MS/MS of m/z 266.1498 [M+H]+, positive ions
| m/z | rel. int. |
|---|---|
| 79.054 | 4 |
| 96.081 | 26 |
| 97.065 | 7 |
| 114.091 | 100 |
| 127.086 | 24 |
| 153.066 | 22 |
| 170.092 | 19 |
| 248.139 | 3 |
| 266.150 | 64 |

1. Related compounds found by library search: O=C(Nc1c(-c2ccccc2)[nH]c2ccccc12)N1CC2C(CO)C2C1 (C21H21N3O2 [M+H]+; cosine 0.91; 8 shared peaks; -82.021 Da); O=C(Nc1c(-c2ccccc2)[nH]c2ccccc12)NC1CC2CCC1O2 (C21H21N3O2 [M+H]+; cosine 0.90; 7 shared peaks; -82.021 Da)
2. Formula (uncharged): C13H19N3O3
3. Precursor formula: C13H20N3O3+
4. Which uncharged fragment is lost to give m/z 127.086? C7H9NO2
5. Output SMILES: CC(C)c1cc(NC(=O)NC2CC3CCC2O3)no1
6. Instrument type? Orbitrap ID-X
7. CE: NCE 20%
